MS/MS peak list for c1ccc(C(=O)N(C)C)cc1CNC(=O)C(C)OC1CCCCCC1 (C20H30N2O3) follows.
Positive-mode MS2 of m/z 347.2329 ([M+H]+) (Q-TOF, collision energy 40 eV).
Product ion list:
- Tall (> 30 %): 119.0498 [C8H7O+]	206.0818 [C11H12NO3+]	162.0927 [C10H12NO+]
- Medium (5–30 %): 133.0646 [C9H9O+]	160.0769 [C10H10NO+]	134.0604 [C8H8NO+]	176.1073 [C11H14NO+]
- Short (≤ 5 %): 91.0550 [C7H7+]	142.0669 [C10H8N+]
